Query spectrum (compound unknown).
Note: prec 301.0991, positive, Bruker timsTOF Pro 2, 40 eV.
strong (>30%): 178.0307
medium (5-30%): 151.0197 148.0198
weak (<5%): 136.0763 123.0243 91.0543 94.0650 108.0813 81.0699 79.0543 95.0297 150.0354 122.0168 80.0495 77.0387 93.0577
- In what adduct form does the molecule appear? [M+H]+
- Write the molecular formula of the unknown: C16H13FN2O3
- What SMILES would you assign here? C1CCc2onc(CN3C(=O)c4ccc(F)cc4C3=O)c2C1
